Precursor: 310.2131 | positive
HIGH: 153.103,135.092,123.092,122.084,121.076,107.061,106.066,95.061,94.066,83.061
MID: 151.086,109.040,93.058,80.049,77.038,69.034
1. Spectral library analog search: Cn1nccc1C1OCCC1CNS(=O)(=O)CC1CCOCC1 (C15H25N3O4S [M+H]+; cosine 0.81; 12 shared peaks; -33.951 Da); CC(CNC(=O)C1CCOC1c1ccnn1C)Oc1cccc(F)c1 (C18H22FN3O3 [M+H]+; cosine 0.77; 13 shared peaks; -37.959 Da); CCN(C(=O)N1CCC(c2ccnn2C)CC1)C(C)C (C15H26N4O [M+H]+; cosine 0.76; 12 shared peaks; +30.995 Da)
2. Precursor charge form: [M+H]+
3. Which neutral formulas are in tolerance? C13H28FN3O4 (-1.8 ppm), C16H27N3O3 (+1.9 ppm), C16H30ClF2N (+7.6 ppm); 15 CHNOPSFCl formulas within 10 ppm
4. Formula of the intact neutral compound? C16H27N3O3
5. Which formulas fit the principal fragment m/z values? 153.103 C8H13N2O+; 123.092 C7H11N2+; 122.084 C7H10N2+; 121.076 C7H9N2+; 107.061 C6H7N2+; 95.061 C5H7N2+; 94.066 C6H8N+; 83.061 C4H7N2+
6. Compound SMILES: CCC(CC)(CNC(=O)C1CCOC1c1ccnn1C)OC
7. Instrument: Bruker timsTOF Pro 2
8. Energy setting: 60 eV
9. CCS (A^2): 180.7
